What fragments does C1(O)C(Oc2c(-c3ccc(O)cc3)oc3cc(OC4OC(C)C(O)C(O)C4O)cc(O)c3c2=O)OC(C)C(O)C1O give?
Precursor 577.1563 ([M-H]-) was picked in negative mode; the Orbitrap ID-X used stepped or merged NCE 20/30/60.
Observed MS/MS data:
+, <5%: [284.0310 / 257.0446 / 243.0289 / 229.0499 / 189.0555 / 185.0603]
++, 5-30%: [577.1550 / 430.0884 / 227.0343 / 213.0552 / 169.0658]
+++, >30%: [431.0962 / 285.0390 / 283.0237 / 255.0289]
